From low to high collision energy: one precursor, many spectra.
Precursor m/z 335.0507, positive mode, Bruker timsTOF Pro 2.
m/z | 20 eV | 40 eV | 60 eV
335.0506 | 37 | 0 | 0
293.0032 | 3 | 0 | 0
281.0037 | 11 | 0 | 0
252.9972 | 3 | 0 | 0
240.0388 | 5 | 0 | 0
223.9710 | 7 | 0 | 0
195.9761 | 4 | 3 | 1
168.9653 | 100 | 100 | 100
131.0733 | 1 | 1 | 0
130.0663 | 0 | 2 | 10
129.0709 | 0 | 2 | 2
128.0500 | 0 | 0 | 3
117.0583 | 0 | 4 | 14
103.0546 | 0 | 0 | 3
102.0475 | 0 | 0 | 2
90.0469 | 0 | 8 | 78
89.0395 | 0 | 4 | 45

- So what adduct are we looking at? [M+H]+
- Give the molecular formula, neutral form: C14H15BrN4O
- Proposed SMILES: O=C(c1c[nH]nn1)N(Cc1cccc(Br)c1)CC1CC1
